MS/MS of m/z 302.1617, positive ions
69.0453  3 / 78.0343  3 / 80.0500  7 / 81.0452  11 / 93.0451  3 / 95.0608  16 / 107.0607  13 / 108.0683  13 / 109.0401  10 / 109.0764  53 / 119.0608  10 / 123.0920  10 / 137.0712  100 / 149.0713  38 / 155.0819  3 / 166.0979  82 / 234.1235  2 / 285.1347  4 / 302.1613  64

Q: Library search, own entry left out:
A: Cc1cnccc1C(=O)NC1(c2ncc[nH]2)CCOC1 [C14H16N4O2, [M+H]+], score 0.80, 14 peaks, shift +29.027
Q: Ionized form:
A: [M+H]+
Q: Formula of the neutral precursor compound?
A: C15H19N5O2
Q: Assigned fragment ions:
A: 166.0979 C8H12N3O+, 149.0713 C8H9N2O+, 137.0712 C7H9N2O+, 109.0764 C6H9N2+, 108.0683 C6H8N2+, 107.0607 C6H7N2+, 95.0608 C5H7N2+, 81.0452 C4H5N2+
Q: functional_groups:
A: amide; imidazole; pyrazole
Q: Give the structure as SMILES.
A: Cn1nc(C(=O)NC2(c3ncc[nH]3)CCOC2)cc1C1CC1
Q: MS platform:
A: Bruker timsTOF Pro 2
Q: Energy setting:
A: 20/40/60 eV combined
Q: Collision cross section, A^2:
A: 178.4
